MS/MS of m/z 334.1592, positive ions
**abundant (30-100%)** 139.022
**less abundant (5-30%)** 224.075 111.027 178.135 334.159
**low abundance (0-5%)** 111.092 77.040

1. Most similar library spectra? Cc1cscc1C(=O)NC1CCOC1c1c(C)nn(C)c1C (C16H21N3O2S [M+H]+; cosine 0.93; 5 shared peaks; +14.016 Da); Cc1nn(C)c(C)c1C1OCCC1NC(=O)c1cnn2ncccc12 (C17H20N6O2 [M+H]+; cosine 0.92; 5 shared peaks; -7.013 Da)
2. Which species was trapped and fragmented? [M+H]+
3. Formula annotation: C17H23N3O2S
4. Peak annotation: 224.075 C11H14NO2S+; 139.022 C7H7OS+; 111.027 C6H7S+
5. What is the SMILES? Cc1cc(C(=O)NC2CCOC2c2c(C)nn(C)c2C)c(C)s1
6. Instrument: Bruker timsTOF Pro 2
7. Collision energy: stepped 20/40/60 eV
8. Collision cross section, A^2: 183.0
